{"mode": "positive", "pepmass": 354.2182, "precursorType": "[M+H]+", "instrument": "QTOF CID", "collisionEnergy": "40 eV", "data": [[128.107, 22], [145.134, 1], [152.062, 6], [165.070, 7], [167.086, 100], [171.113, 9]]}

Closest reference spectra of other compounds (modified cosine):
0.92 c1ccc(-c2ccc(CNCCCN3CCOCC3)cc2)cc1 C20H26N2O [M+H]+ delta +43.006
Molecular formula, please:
C21H27N3O2
What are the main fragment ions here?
171.113 C8H15N2O2+, 167.086 C13H11+, 128.107 C7H14NO+
Which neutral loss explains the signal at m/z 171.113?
C13H13N
Q: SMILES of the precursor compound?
CC(CN1CCOCC1)NC(=O)NC(c1ccccc1)c1ccccc1
